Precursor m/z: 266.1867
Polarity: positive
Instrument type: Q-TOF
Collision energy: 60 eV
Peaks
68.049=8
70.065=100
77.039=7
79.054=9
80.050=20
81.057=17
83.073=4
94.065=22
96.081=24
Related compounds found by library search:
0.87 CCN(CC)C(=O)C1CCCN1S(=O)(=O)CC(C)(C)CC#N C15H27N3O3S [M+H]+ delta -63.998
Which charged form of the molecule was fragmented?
[M+H]+
So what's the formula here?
C14H23N3O2
What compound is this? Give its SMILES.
CNC(=O)C1CCCN1Cc1ncc(C(C)(C)C)o1
